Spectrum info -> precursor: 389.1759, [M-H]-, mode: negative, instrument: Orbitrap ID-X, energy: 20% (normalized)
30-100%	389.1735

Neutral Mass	390.1831
Formula	C25H26O4
